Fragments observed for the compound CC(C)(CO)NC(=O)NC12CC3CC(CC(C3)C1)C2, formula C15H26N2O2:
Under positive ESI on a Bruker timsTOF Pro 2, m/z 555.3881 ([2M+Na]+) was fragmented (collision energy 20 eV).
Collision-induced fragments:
# Intense, 30-100%
289.188 [C15H26N2NaO2+]
# Moderate, 5-30%
232.135 [C14H18NO2+], 250.183
# Faint, 0-5%
250.178
